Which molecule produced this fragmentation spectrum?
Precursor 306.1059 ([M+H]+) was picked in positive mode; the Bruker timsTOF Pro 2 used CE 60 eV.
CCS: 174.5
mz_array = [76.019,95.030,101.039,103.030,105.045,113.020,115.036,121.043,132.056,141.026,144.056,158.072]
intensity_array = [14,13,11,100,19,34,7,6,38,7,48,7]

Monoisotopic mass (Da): 305.0976. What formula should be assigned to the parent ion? C15H14F2N3O2+. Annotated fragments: 113.020 C6H3F2+; 105.045 C6H5N2+; 103.030 C6H3N2+. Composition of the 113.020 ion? C6H3F2+. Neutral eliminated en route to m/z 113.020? C9H11N3O2. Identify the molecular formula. C15H13F2N3O2. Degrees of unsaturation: 10. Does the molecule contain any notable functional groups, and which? alcohol; aniline nitrogen; nitrile; benzene ring; pyridine; aryl fluoride. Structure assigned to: 6-{[3-(3,4-difluorophenoxy)-2-hydroxypropyl]amino}pyridine-3-carbonitrile. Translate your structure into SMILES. N#Cc1ccc(NCC(O)COc2ccc(F)c(F)c2)nc1.
